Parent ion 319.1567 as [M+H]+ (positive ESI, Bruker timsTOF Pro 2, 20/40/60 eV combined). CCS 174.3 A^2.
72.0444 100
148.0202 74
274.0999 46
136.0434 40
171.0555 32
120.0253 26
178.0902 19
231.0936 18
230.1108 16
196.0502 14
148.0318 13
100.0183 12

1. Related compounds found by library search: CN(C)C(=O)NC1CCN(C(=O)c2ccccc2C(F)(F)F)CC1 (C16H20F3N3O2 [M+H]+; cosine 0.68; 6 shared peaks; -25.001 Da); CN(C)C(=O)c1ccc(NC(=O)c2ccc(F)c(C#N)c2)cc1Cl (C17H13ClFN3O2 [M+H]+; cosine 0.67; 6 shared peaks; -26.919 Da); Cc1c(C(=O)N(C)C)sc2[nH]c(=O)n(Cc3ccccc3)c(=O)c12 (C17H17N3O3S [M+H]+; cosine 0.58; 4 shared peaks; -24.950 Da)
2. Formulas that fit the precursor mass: C16H19FN4O2 (+0.7 ppm), C15H26O5S (-2.1 ppm), C16H22N4OS (-6.3 ppm), C11H22N6O3S (+6.3 ppm); 39 CHNOPSFCl formulas within 10 ppm
3. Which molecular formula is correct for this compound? C16H19FN4O2
4. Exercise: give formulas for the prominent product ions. 274.0999 C14H13FN3O2+; 171.0555 C10H7N2O+; 148.0202 C8H3FNO+; 136.0434 C7H5FN2+; 72.0444 C3H6NO+
5. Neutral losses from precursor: C2H7N (dimethylamine or ethylamine) to 274.0999
6. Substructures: amide; nitrile; urea; benzene ring; piperidine; aryl fluoride
7. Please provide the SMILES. C(=O)(NC1CCN(C(=O)c2ccc(F)c(C#N)c2)CC1)N(C)C
8. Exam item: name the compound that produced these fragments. 1-[1-(3-cyano-4-fluorobenzoyl)piperidin-4-yl]-3,3-dimethylurea
